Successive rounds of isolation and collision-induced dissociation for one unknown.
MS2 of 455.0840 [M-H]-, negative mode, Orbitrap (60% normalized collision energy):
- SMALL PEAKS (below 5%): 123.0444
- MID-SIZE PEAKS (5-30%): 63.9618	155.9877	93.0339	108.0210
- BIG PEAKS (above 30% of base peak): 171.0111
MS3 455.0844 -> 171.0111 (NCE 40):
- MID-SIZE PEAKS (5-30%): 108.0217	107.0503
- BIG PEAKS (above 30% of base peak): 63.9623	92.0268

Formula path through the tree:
C23H20ClN2O4S- -(C16H13ClN2O)-> C7H7O3S-
Formula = C23H21ClN2O4S
Smiles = COc1ccc(S(=O)(=O)N2CCCc3cc(NC(=O)c4ccccc4Cl)ccc32)cc1
Name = 2-chloro-N-[1-(4-methoxybenzenesulfonyl)-1,2,3,4-tetrahydroquinolin-6-yl]benzamide
